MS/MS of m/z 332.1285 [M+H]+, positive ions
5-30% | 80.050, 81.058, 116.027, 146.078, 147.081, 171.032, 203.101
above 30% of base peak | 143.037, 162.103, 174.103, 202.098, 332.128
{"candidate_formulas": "C11H26NO6PS (-1.9 ppm), C11H15F2N7O3 (+2.4 ppm), C16H18ClN5O (+3.7 ppm), C19H14FN5 (-6.3 ppm); 61 CHNOPSFCl formulas within 10 ppm", "formula": "C16H18ClN5O", "smiles": "Cc1nn(CC(=O)N(C)c2nc3ccccc3n2C)c(C)c1Cl", "name": "2-(4-chloro-3,5-dimethyl-1H-pyrazol-1-yl)-N-methyl-N-(1-methyl-1H-1,3-benzodiazol-2-yl)acetamide", "instrument": "Bruker timsTOF Pro 2", "collision_energy": "20/40/60 eV combined", "ccs": "175.7"}
